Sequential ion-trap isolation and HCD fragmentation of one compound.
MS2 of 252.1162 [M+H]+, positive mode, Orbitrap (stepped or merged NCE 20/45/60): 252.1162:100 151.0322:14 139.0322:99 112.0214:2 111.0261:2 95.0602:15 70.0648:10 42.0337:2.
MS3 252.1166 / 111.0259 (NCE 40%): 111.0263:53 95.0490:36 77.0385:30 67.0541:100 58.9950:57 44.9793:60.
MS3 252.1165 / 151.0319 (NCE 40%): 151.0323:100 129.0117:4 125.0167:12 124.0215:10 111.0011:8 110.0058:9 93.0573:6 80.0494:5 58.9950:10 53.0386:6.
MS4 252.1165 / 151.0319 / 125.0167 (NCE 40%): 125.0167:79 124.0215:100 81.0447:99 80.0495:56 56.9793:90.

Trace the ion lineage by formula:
C12H18N3OS+, minus C5H11NO gives C7H7N2S+, minus C2H2 gives C5H5N2S+
- Assigned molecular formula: C12H17N3OS
- Resolved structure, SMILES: Cc1nc2sccn2c1CNC1CCOCC1
